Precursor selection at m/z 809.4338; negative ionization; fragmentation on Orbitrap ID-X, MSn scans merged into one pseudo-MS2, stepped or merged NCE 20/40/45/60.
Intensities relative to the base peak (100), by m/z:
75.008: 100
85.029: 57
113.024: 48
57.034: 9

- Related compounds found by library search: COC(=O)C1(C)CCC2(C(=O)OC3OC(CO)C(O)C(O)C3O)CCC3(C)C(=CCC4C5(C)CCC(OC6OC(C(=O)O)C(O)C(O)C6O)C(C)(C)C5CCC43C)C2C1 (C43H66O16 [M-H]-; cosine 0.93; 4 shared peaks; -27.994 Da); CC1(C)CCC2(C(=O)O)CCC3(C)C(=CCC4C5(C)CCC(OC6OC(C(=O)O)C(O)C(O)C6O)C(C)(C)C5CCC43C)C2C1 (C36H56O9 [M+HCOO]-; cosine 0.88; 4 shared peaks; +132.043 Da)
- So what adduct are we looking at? [M-H]-
- Molecular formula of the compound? C42H66O15
- Any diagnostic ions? 113.024 = hexuronic-acid or hexose ring fragment
- Classify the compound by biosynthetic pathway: Terpenoids; Triterpenoids
- Elucidated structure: C12(C)CCC3C(C)(C)C(OC4OC(C(=O)O)C(O)C(O)C4O)CCC3(C)C1CC=C1C3CC(C)(CO)CCC3(C(=O)OC3OC(CO)C(O)C(O)C3O)CCC12C
- What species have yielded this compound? Tetraena decumbens
